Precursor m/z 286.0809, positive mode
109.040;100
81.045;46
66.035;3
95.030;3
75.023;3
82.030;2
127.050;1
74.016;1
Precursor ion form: [M+H]+
Which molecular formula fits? C12H10F3N3O2
What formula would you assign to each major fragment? 109.040 C5H5N2O+
In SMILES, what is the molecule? c1cc(NC(=O)c2c[nH]c(C)n2)ccc1OC(F)(F)F
Which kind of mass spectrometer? Bruker timsTOF Pro 2
Energy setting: 60 eV
